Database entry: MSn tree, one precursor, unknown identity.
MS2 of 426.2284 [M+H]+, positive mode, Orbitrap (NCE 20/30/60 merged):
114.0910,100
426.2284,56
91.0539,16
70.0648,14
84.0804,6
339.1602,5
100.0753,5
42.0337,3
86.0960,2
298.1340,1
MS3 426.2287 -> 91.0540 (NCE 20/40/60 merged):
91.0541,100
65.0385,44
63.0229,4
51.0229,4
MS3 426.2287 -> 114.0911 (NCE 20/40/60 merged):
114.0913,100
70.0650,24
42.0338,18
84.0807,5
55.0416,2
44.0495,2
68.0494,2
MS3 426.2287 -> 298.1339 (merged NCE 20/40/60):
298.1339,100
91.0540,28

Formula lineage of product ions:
C26H28N5O+ -(C19H21N5O)-> C7H7+
C26H28N5O+ -(C20H16N4)-> C6H12NO+
C26H28N5O+ -(C6H12N2O)-> C20H16N3+
- Top-ranked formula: C26H27N5O
- Propose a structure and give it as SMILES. C(c1ccccc1)c1c(C)c(C#N)c2nc3ccccc3n2c1NCCN1CCOCC1
